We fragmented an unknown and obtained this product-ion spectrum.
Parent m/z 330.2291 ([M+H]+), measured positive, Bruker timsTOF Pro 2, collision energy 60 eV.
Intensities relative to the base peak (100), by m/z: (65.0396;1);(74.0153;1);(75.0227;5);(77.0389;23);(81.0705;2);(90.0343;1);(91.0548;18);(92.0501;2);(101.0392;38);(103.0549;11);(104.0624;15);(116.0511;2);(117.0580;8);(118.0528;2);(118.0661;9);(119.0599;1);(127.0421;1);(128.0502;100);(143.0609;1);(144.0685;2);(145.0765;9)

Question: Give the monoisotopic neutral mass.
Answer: 329.2216
Question: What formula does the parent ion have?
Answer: C18H28N5O+
Question: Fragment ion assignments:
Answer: 101.0392 C8H5+, 91.0548 C7H7+, 77.0389 C6H5+
Question: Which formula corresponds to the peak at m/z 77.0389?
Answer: C6H5+
Question: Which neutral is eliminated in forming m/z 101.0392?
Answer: C10H23N5O
Question: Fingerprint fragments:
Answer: 91.0548 = benzyl/tropylium, 77.0389 = phenyl
Question: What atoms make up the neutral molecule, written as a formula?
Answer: C18H27N5O
Question: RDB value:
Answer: 8
Question: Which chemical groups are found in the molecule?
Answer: secondary amine, benzene ring
Question: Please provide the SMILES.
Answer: CC(NCC1CCCOC1C(C)C)c1ccc(-n2cnnn2)cc1
